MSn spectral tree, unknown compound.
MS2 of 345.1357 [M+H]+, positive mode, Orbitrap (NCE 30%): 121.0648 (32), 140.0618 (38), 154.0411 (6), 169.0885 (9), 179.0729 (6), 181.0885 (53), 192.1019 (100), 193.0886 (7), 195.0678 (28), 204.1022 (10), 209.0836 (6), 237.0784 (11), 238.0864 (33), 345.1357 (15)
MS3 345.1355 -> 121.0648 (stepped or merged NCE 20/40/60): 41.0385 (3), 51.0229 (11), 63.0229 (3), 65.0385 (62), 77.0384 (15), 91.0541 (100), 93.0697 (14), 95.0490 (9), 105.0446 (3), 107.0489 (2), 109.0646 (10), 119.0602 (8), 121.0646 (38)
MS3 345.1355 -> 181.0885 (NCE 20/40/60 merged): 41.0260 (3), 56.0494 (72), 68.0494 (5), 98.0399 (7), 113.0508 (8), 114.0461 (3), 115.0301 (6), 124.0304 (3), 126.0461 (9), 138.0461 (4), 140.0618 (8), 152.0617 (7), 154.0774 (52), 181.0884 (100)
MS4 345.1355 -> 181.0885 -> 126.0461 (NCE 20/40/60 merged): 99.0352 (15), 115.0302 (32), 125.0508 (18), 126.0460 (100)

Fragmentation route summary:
C17H18FN4O3+ -(C9H9FN4O2)-> C8H9O+
C17H18FN4O3+ -(C9H8O3)-> C8H10FN4+ -(C3H5N)-> C5H5FN3+
Question: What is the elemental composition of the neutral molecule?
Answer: C17H17FN4O3
Question: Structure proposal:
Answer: Cc1ccccc1OCC(=O)N1CCN(c2ncc(F)cn2)C(=O)C1
